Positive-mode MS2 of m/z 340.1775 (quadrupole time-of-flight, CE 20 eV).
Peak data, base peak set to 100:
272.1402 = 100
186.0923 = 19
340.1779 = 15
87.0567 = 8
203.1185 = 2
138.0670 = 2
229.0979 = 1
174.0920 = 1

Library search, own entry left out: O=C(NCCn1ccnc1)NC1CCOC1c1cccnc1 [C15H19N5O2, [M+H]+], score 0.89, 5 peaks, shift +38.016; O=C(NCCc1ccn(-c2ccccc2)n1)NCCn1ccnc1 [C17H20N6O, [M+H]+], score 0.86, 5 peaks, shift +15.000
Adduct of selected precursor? [M+H]+
Formula: C18H21N5O2
Resolved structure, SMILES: n1(CCNC(=O)NCCc2coc(-c3ccc(C)cc3)n2)ccnc1
